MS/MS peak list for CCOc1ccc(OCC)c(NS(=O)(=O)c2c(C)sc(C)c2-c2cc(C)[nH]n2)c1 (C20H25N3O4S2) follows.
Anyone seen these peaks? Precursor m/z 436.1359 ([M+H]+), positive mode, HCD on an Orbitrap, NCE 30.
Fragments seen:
# M/Z,RelativeIntensity,ion
152.071,29,C8H10NO2+
153.037,4,
181.110,100,C10H15NO2+
255.026,14,C10H11N2O2S2+
256.072,17,
